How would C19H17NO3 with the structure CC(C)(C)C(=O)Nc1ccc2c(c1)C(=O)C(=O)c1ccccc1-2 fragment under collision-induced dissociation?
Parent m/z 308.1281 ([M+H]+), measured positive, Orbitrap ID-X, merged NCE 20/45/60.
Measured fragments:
41.039	29
57.070	999
114.091	42
167.073	29
168.081	84
169.064	23
196.076	359
197.060	23
224.071	78
280.134	63
308.128	818
